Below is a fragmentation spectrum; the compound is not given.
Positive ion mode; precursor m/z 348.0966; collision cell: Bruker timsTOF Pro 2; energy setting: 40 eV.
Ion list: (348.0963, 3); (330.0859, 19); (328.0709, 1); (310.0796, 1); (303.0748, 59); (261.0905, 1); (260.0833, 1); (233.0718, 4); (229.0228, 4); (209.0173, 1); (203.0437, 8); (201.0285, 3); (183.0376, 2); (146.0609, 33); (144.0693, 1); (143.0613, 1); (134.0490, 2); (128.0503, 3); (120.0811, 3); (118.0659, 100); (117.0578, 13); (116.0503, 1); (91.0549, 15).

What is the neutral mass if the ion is [M+H]+? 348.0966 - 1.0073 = 347.0893 Da.
formula_candidates=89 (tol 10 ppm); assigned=C17H12F3N3O2; error=+3.3 ppm; rdbe=12
Sub-formulas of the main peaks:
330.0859 C17H11F3N3O+, loss of water (H2O)
233.0718 C12H10FN2O2+, loss of C5H3F2N
229.0228 C9H4F3N2O2+, loss of C8H9N
203.0437 C8H6F3N2O+, loss of C9H7NO
117.0578 C8H7N+, loss of C9H6F3N2O2
Bond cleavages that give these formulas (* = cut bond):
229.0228 *C(=O)Nc1cccc2oc(C(F)(F)F)nc12
203.0437 *Nc1cccc2oc(C(F)(F)F)nc12
117.0578 *C1CC1c1cccnc1
The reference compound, O=C(Nc1cccc2oc(C(F)(F)F)nc12)C1CC1c1cccnc1, has the formula C17H12F3N3O2.
